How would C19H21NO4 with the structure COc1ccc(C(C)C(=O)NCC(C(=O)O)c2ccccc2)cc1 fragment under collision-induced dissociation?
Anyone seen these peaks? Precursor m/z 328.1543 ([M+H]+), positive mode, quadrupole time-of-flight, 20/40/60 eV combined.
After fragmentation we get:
HIGH (above 30% of base peak): m/z 135.081 [C9H11O+]
MID (5-30%): m/z 79.054 [C6H7+]; 103.055 [C8H7+]; 105.071 [C8H9+]; 120.081 [C8H10N+]; 148.077 [C9H10NO+]; 166.087 [C9H12NO2+]; 310.144 [C19H20NO3+]
Collision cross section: 173.9
